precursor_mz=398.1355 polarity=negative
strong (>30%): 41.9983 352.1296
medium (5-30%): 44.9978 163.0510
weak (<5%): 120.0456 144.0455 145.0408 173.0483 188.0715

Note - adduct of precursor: [M+HCOO]-. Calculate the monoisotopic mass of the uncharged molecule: 353.1376. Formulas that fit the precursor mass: C19H19N3O4 (-0.7 ppm), C19H25ClFNS (-2.1 ppm), C12H25ClN5O3P (-3.0 ppm); 34 CHNOPSFCl formulas within 5 ppm. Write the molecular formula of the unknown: C19H19N3O4. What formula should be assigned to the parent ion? C20H20N3O6-. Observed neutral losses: CH2O2 (formic acid from the adduct) to 352.1296. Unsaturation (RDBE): 12. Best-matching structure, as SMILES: COc1cccc(N2CC(NC(=O)c3cccc(C(N)=O)c3)CC2=O)c1. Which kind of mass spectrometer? Orbitrap ID-X, MSn scans merged into one pseudo-MS2. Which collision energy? merged NCE 15/20/40/60.
